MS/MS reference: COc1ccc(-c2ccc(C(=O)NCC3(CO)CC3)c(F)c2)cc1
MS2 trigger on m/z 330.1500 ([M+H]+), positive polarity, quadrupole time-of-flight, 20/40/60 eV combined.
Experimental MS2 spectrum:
**dominant (30-100%)** 229.067
**intermediate (5-30%)** 157.045 158.053 170.054 186.048 201.071 312.140
**minor (0-5%)** 214.043 246.094
CCS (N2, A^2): 268.3
